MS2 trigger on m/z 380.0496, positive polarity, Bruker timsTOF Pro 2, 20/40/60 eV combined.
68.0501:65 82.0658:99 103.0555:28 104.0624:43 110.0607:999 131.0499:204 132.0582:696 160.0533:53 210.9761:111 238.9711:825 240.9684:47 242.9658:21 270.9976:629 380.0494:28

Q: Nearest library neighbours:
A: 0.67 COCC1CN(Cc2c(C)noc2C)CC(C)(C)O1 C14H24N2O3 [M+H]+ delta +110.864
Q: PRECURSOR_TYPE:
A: [M+H]+
Q: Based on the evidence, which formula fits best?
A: C17H18BrNO4
Q: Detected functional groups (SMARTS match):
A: ester; methoxy; benzene ring; aryl bromide
Q: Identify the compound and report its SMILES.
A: COC(=O)c1ccc(Br)c(OCc2c(C)noc2C)c1CC=C
Q: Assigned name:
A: methyl 4-bromo-3-[(3,5-dimethyl-1,2-oxazol-4-yl)methoxy]-2-(prop-2-en-1-yl)benzoate
